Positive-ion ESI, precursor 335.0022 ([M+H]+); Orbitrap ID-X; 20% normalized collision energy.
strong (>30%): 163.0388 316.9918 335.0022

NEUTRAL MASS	333.9953
FRAGMENTS	316.9918 C14H10BrN2O2+; 163.0388 C9H7O3+
FORMULA	C14H11BrN2O3
RDBE	10
SMILES	O=C(Nc1ccc(Br)cn1)c1ccc2c(c1)OCCO2
